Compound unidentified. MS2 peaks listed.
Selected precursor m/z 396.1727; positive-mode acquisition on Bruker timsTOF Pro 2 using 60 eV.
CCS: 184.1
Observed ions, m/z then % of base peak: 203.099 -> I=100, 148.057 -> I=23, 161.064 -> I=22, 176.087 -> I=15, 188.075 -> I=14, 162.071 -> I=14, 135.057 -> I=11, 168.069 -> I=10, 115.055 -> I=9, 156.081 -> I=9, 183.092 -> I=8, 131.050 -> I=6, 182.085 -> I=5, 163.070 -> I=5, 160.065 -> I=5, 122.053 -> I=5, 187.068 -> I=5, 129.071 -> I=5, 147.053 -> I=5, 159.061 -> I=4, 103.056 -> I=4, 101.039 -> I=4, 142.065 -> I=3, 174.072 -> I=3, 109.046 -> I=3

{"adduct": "[M+H]+", "neutral_mass": "395.1645", "fragments": "203.099 C12H12FN2+; 188.075 C11H9FN2+; 176.087 C11H11FN+; 163.070 C9H8FN2+; 162.071 C10H9FN+; 161.064 C10H8FN+; 156.081 C11H10N+; 148.057 C9H7FN+", "formula": "C22H22FN3O3", "smiles": "n1(-c2ccc(C(C)NC(=O)CCc3ccc(C(=O)O)cc3)cc2F)cc(C)cn1"}
